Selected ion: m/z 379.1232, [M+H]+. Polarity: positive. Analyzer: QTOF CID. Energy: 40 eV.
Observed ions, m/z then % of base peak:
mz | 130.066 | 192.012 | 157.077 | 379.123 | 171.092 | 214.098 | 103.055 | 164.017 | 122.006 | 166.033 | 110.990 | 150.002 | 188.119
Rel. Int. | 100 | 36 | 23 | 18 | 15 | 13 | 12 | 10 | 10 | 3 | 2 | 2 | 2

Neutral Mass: 378.1150
Precursor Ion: C20H19N4O2S+
Fragments: 192.012 C9H6NO2S+, 171.092 C11H11N2+, 157.077 C10H9N2+
Formula: C20H18N4O2S
Groups: amide, benzene ring, thiophene, imidazole
Smiles: Cc1oc(-c2cccs2)nc1C(=O)NCc1ccccc1-n1ccnc1C
